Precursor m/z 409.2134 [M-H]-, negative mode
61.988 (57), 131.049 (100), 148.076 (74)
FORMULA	C24H30N2O4
SMILES	CCOc1ccc(C2(CNC(=O)NC3CCc4c(O)cccc43)CCOCC2)cc1
INSTRUMENT	Orbitrap ID-X
COLLISION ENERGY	45% (normalized)
